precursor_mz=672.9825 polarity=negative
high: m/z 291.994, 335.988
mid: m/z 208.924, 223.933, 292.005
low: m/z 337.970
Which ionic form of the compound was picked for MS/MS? [2M-H]-. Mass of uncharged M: 336.9942. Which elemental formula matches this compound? C12H13Cl2NO4S. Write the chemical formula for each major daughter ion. 335.988 C12H12Cl2NO4S-, 208.924 C6H3Cl2O2S-. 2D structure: O=C(O)C1CCN(S(=O)(=O)c2ccc(Cl)c(Cl)c2)CC1. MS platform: Bruker timsTOF Pro 2. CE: stepped 20/40/60 eV. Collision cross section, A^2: 223.6.
